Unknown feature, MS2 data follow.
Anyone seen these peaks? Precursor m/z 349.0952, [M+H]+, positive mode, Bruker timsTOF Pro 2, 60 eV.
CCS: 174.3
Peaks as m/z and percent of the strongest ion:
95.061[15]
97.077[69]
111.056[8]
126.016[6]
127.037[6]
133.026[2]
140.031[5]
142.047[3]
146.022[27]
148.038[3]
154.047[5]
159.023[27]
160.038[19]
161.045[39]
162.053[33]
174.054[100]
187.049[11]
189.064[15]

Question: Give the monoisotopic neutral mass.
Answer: 348.0868
Question: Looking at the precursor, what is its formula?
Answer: C13H16F3N4O2S+
Question: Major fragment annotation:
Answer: 189.064 C8H8F3N2+, 174.054 C8H7F3N+, 162.053 C7H7F3N+, 146.022 C6H3F3N+, 97.077 C5H9N2+
Question: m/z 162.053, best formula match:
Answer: C7H7F3N+
Question: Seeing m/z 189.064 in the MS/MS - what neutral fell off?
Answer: C5H8N2O2S
Question: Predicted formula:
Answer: C13H15F3N4O2S
Question: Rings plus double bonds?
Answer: 7
Question: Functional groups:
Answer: sulfonamide, pyridine, pyrazole, trifluoromethyl
Question: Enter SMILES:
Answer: Cc1c(S(=O)(=O)NCCc2ccc(C(F)(F)F)cn2)cnn1C
Question: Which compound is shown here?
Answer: 1,5-dimethyl-N-{2-[5-(trifluoromethyl)pyridin-2-yl]ethyl}-1H-pyrazole-4-sulfonamide
